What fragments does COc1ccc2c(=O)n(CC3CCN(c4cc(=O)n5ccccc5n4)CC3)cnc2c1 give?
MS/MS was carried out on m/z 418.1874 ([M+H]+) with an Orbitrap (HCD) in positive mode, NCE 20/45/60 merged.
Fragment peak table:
high (> 30 %)	418.187 [C23H24N5O3+] 98.096 [C6H12N+] 242.129 [C14H16N3O+]
mid (5–30 %)	145.039 [C8H5N2O+] 138.091 96.044 110.060
low (≤ 5 %)	162.055 109.052 96.080 [C6H10N+] 121.039 177.066 [C9H9N2O2+] 174.066 [C9H8N3O+] 150.055 78.033 240.113 [C14H14N3O+]
